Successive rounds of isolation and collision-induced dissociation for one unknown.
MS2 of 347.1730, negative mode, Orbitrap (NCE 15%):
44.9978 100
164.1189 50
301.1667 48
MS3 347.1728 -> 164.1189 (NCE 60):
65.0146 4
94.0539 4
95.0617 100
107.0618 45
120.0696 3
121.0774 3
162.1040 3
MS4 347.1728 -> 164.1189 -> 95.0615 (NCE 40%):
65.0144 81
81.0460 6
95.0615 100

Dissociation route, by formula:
C17H23N4O4- -(C8H9NO4)-> C9H14N3- -(C4H7N)-> C5H7N2-
ADDUCT: [M+HCOO]-
FORMULA: C16H22N4O2
SMILES: Cc1cc(C2CCCN(C(=O)NCCc3ccco3)C2)n[nH]1
